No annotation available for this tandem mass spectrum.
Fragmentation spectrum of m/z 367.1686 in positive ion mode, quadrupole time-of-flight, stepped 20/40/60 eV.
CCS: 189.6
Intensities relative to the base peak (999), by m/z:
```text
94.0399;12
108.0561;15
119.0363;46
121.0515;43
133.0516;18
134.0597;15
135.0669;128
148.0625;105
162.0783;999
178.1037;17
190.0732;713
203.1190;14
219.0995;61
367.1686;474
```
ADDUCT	[M+H]+
NEUTRAL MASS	366.1604
PRECURSOR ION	C19H20FN6O+
FRAGMENTS	219.0995 C9H11N6O+; 190.0732 C8H8N5O+
FORMULA	C19H19FN6O
RDBE	13
GROUPS	amide; aniline nitrogen; benzene ring; imidazole; pyrimidine; aryl fluoride
SMILES	CN(CC(=O)N1CC=C(c2ccccc2F)CC1)c1ncnc2nc[nH]c12
